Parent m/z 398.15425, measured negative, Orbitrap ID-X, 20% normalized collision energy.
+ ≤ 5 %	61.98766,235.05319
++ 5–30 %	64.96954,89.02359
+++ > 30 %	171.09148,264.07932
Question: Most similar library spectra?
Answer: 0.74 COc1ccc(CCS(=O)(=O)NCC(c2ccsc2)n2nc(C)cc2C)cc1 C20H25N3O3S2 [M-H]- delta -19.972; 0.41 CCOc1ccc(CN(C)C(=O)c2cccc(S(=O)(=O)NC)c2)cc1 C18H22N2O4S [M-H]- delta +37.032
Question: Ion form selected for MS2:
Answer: [M-H]-
Question: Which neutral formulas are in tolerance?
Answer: C21H25N3O3S (-0.3 ppm), C12H25F4N3O7 (-3.3 ppm), C23H26ClNO3 (+3.5 ppm); 56 CHNOPSFCl formulas within 5 ppm
Question: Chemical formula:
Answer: C21H25N3O3S
Question: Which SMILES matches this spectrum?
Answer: COc1ccc(CCS(=O)(=O)NCCc2ccc(-c3ccnn3C)cc2)cc1
